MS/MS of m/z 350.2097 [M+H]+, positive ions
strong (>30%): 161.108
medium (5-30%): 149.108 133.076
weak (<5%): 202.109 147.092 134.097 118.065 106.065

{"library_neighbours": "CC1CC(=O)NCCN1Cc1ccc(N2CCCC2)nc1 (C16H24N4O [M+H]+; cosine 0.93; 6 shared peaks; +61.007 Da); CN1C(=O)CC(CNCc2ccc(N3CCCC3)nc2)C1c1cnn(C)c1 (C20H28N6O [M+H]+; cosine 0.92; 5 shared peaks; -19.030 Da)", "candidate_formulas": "C19H23N7 (+2.7 ppm), C15H29ClFN5O (-5.9 ppm), C18H27N3O4 (+6.5 ppm), C18H30F3NS (-7.7 ppm), C17H33Cl2N3 (-7.8 ppm); 27 CHNOPSFCl formulas within 10 ppm", "formula": "C19H23N7", "fragments": "161.108 C10H13N2+, 149.108 C9H13N2+, 133.076 C8H9N2+", "smiles": "Cc1cc(C)n(-c2cncc(NCc3ccc(N4CCCC4)nc3)n2)n1", "instrument": "Bruker timsTOF Pro 2", "collision_energy": "40 eV", "ccs": "184.3"}
